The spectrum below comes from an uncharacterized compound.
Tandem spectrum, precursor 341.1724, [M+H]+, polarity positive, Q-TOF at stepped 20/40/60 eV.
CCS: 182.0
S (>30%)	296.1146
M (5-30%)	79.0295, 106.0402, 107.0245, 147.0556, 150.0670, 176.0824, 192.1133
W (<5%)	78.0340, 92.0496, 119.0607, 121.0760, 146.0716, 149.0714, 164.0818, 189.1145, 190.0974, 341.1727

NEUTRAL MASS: 340.1648
FRAGMENTS: 296.1146 C15H14N5O2+; 176.0824 C9H10N3O+; 150.0670 C7H8N3O+; 106.0402 C5H4N3+; 79.0295 C4H3N2+
NEUTRAL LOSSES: C2H7N (dimethylamine or ethylamine) to 296.1146
FORMULA: C17H20N6O2
GROUPS: amide, aniline nitrogen, pyridine, piperazine
SMILES: CCNC(=O)c1ccc(N2CCN(C(=O)c3cnccn3)CC2)nc1
